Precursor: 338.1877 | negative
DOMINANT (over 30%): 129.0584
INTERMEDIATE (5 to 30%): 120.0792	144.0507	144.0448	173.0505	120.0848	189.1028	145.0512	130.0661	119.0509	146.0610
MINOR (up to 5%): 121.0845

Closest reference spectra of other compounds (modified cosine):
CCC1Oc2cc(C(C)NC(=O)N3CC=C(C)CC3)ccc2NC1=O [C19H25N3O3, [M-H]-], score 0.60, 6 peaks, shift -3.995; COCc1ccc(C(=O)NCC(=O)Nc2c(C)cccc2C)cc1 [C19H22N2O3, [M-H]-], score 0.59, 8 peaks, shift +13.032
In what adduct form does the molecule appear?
[M-H]-
What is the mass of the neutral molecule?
339.1947
Possible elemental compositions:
C20H25N3O2 (+0.9 ppm), C12H29N5O4S (+2.8 ppm), C12H30ClN7S (-6.5 ppm); 29 CHNOPSFCl formulas within 10 ppm
Neutral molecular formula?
C20H25N3O2
Assign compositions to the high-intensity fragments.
189.1028 C11H13N2O-, 146.0610 C9H8NO-, 144.0448 C9H6NO-, 130.0661 C9H8N-, 129.0584 C9H7N-, 119.0509 C8H7O-
Which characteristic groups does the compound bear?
amide; tertiary amine; benzene ring
Give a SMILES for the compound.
CCc1ccccc1NC(=O)CNC(=O)c1ccc(CN(C)C)cc1
Instrument:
Bruker timsTOF Pro 2
Collision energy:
60 eV
Collision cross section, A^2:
194.2
